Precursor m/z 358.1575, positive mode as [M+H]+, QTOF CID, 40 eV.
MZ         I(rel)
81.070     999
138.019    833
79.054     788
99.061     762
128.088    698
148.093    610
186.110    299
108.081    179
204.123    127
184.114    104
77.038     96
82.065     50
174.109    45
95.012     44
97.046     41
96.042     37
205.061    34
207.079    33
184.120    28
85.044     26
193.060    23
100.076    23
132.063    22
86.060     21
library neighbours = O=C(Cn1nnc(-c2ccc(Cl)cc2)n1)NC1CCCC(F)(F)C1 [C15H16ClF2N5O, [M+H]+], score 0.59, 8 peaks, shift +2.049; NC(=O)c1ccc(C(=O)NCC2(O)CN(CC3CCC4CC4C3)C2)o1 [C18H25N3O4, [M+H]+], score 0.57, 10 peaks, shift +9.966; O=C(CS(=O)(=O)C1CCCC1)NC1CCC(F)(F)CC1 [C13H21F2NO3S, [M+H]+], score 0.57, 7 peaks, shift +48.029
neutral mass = 357.1500
formula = C16H21F2N3O4
smiles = NC(=O)c1ccc(C(=O)NCC2(O)CN(CC3CCC(F)(F)C3)C2)o1
